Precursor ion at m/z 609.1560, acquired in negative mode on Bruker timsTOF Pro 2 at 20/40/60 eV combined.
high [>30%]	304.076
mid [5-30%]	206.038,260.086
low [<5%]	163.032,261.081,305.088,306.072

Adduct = [2M-H]-
Formula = C16H16ClNO3
Precursor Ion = C32H31Cl2N2O6-
Fragments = 260.086 C15H15ClNO-; 206.038 C11H9ClNO-
Smiles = O=C(O)C1CCN(C(=O)C2C3Cc4c(Cl)cccc4C32)C1
Name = 1-{5-chloro-1H,1aH,6H,6aH-cyclopropa[a]indene-1-carbonyl}pyrrolidine-3-carboxylic acid
